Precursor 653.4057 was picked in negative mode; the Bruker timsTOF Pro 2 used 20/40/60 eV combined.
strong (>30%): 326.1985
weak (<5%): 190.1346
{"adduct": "[2M-H]-", "neutral_mass": "327.2059", "formula": "C18H25N5O", "precursor_ion": "C36H49N10O2-", "fragments": "326.1985 C18H24N5O-", "smiles": "c1(C(C)C)n[nH]c(C2CN(C(=O)c3ccn(C)c3)CC2C2CC2)n1"}
